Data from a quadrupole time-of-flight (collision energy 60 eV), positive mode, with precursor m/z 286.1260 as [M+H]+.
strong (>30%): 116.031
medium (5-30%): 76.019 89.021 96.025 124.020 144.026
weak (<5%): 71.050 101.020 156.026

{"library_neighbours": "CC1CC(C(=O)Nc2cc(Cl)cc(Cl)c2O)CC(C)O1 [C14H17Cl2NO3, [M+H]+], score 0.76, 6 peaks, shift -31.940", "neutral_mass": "285.1176", "formula": "C14H17F2NO3", "precursor_ion": "C14H18F2NO3+", "fragments": "144.026 C6H4F2NO+; 116.031 C5H4F2N+", "groups": "amide, phenol, benzene ring, aryl fluoride", "smiles": "CCOC1CC(CC(=O)Nc2c(O)cc(F)cc2F)C1"}
